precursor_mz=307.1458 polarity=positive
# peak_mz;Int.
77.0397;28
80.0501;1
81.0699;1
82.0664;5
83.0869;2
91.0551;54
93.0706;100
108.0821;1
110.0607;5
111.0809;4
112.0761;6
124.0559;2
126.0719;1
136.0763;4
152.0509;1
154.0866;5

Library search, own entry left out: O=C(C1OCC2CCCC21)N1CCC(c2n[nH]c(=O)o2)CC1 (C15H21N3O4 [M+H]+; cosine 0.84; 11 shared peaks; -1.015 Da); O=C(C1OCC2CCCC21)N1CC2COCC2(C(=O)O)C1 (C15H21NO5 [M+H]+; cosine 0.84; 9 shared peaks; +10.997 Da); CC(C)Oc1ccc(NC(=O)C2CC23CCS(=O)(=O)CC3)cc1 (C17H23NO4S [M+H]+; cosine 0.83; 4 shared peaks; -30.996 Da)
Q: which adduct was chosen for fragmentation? [M+H]+
Formulas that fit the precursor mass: C16H19FN2O3 (+1.8 ppm), C11H23ClN6S (-2.7 ppm), C16H22ClF3 (+7.5 ppm); 32 CHNOPSFCl formulas within 10 ppm
Which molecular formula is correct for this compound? C16H19FN2O3
Anyone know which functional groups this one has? amide, alcohol, benzene ring, piperidine, pyrrolidine, aryl fluoride
Write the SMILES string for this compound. Cc1cccc(NC(=O)C(=O)N2C3CCC2CC(O)C3)c1F
Instrument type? Bruker timsTOF Pro 2
CE: 40 eV
CCS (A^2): 170.1
